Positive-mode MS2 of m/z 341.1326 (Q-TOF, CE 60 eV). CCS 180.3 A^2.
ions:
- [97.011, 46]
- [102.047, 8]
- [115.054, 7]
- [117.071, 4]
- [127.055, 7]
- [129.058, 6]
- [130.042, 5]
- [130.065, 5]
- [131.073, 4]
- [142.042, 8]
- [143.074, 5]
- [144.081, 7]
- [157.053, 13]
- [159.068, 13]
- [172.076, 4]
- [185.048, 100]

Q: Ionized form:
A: [M+H]+
Q: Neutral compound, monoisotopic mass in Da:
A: 340.1245
Q: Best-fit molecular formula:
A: C19H20N2O2S
Q: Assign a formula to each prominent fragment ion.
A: 185.048 C11H7NO2+; 157.053 C10H7NO+; 97.011 C5H5S+
Q: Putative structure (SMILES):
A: COc1ccccc1-c1c[nH]cc1C(=O)NC(C)Cc1ccsc1
